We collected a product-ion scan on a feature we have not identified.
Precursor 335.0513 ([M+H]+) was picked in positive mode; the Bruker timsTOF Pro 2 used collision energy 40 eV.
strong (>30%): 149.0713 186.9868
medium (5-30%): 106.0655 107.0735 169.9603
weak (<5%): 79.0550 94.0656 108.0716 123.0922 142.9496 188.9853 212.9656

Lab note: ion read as [M+H]+, so M = 335.0513 - 1.0073 = 334.0440 Da.
The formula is C14H15BrN4O (+3.3 ppm, RDBE 9).
My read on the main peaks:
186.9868 C6H8BrN2+, loss of C8H8N2O
169.9603 C6H5BrN+, loss of C8H11N3O
149.0713 C8H9N2O+, loss of C6H7BrN2
123.0922 C7H11N2+, loss of C7H5BrN2O
107.0735 C7H9N+, loss of C7H7BrN3O
106.0655 C7H8N+, loss of C7H8BrN3O
Likely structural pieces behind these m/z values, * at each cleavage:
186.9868 *Nc1ccc(Br)c(C)n1
169.9603 *c1ccc(Br)c(C)n1
149.0713 *C(=O)NCc1cncc(C)c1
123.0922 *NCc1cncc(C)c1
What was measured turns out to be Cc1cncc(CNC(=O)Nc2ccc(Br)c(C)n2)c1, i.e. C14H15BrN4O.
